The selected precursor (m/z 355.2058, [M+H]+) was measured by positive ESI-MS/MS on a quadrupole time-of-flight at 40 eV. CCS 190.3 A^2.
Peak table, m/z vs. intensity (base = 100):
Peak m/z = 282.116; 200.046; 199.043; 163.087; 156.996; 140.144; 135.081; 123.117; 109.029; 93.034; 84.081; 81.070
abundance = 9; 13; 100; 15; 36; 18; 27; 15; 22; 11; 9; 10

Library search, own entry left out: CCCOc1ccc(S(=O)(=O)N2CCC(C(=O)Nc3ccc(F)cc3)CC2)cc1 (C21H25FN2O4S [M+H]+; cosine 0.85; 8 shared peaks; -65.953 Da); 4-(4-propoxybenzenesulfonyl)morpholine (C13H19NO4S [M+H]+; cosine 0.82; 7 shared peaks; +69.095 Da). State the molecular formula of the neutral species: C18H30N2O3S. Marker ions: 84.081 = tetrahydropyridinium (piperidine type). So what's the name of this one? 4-propoxy-N-(2,2,6,6-tetramethylpiperidin-4-yl)benzene-1-sulfonamide. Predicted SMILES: CCCOc1ccc(S(=O)(=O)NC2CC(C)(C)NC(C)(C)C2)cc1.
